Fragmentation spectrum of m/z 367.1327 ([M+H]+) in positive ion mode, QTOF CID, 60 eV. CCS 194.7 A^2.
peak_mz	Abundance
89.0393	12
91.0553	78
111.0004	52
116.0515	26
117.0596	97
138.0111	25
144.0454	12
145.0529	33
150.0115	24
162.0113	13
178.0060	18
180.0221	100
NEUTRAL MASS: 366.1247
PRECURSOR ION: C20H20ClN4O+
FORMULA: C20H19ClN4O
SMILES: O=C(c1cn(-c2cccc(Cl)c2)nn1)N1CCC(c2ccccc2)CC1
NAME: 1-[1-(3-chlorophenyl)-1H-1,2,3-triazole-4-carbonyl]-4-phenylpiperidine
